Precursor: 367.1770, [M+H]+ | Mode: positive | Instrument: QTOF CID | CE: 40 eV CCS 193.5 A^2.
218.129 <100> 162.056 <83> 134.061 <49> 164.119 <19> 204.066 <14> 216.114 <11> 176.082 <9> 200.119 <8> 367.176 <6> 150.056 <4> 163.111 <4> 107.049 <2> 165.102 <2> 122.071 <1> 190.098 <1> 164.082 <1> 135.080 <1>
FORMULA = C20H22N4O3
GROUPS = amide, lactam, benzene ring, pyridine, pyrrolidine
SMILES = O=C(CCN1C(=O)COc2ccccc21)Nc1ccc(N2CCCC2)nc1
